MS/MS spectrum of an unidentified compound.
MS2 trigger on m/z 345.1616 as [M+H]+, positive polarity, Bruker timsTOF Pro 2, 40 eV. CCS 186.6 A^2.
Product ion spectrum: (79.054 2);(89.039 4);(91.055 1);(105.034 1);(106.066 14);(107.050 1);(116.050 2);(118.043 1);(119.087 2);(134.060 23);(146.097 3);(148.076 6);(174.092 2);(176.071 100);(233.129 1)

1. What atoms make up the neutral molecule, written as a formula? C19H21FN2O3
2. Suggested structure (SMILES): CC(=O)NCc1ccc(C(=O)NCC(C)Oc2ccccc2F)cc1
